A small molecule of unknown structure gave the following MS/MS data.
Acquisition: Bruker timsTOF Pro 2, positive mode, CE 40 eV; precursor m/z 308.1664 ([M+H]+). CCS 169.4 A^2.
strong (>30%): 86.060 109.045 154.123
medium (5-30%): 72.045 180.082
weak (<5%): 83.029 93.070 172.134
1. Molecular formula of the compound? C17H22FNO3
2. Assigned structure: O=C(Cc1ccc(F)cc1)N1CCOCC1C1CCCC1O
3. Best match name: 2-(4-fluorophenyl)-1-[3-(2-hydroxycyclopentyl)morpholin-4-yl]ethan-1-one
